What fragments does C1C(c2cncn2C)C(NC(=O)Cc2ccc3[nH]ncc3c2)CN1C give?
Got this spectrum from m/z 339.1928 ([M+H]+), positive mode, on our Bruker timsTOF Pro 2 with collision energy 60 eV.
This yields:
77.039=11
80.050=13
83.061=19
94.066=15
95.061=17
96.068=12
97.076=8
107.062=11
109.076=28
121.076=17
123.092=16
124.087=38
131.061=100
133.077=9
150.067=22
162.103=19
